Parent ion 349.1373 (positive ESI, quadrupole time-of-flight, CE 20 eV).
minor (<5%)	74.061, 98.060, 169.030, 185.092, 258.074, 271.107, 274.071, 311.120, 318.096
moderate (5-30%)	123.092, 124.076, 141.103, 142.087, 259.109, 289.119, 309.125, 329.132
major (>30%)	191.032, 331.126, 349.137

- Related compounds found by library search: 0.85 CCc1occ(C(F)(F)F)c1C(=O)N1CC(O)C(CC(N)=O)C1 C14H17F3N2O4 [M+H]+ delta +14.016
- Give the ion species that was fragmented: [M+H]+
- Calc. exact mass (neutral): 348.1297
- So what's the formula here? C15H19F3N2O4
- Exercise: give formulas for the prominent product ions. 331.126 C15H18F3N2O3+; 329.132 C15H19F2N2O4+; 309.125 C15H18FN2O4+; 289.119 C15H17N2O4+; 191.032 C8H6F3O2+; 141.103 C7H13N2O+; 124.076 C7H10NO+; 123.092 C7H11N2+
- Proposed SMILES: CCc1occ(C(F)(F)F)c1C(=O)N1CC(O)C(CC(=O)NC)C1
- What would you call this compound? rac-2-[(3R,4S)-1-[2-ethyl-4-(trifluoromethyl)furan-3-carbonyl]-4-hydroxypyrrolidin-3-yl]-N-methylacetamide
